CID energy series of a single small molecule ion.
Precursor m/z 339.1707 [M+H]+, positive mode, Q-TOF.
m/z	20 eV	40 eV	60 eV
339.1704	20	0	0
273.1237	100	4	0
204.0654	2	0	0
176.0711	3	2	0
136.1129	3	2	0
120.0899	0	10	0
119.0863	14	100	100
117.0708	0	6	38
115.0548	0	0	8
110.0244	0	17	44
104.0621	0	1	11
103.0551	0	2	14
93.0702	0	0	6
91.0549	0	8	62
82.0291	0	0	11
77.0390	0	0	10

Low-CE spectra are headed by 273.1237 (C15H17N2O3+); high-CE spectra are headed by 119.0863 (C9H11+).
FRAGMENTS	273.1237 C15H17N2O3+; 119.0863 C9H11+; 117.0708 C9H9+; 110.0244 C5H4NO2+; 104.0621 C8H8+; 103.0551 C8H7+; 91.0549 C7H7+; 82.0291 C4H4NO+
FORMULA	C20H22N2O3
SMILES	c1cc(CCNC(=O)CN2C(=O)C3C4C=CC(C4)C3C2=O)ccc1C
NAME	2-{3,5-dioxo-4-azatricyclo[5.2.1.0,2,6]dec-8-en-4-yl}-N-[2-(4-methylphenyl)ethyl]acetamide
